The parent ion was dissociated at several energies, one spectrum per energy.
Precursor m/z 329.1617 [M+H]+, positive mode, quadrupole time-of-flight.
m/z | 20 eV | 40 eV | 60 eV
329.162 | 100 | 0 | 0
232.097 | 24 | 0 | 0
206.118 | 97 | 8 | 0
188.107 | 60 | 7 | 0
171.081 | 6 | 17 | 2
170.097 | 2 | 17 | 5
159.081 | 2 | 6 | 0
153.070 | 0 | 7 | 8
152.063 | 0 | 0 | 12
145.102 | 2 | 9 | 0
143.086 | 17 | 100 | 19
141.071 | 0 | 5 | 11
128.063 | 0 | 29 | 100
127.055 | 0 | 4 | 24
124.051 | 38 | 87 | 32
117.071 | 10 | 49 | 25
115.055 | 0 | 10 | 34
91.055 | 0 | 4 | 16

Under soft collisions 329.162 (C17H21N4O3+) leads; under hard collisions 128.063 (C10H8+) leads.
formula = C17H20N4O3
smiles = Cn1cc(NC(=O)N2CCC(c3ccccc3C(=O)O)CC2)cn1
